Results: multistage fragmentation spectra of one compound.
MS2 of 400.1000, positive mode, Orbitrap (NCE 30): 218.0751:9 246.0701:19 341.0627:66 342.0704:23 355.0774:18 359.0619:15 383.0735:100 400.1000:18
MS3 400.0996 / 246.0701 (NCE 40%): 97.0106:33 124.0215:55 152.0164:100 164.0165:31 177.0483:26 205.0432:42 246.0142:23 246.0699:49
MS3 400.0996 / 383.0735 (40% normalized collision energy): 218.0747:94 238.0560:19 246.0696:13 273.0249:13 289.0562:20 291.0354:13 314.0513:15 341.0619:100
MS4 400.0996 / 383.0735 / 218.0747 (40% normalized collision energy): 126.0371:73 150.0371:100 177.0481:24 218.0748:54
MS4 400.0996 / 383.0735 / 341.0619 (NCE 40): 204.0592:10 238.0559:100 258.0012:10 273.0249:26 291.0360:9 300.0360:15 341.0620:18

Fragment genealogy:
C19H19ClN5OS+, minus C7H7ClN2 gives C12H12N3OS+
C19H19ClN5OS+, minus H3N gives C19H16ClN4OS+, minus C8H4ClNO gives C11H12N3S+
C19H19ClN5OS+, minus H3N gives C19H16ClN4OS+, minus C2H2O gives C17H14ClN4S+
Q: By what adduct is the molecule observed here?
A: [M+H]+
Q: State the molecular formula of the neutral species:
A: C19H18ClN5OS
Q: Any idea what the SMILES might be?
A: Cc1sc2c(c1C)C(c1ccc(Cl)cc1)=NC(CC(N)=O)c1nnc(C)n1-2
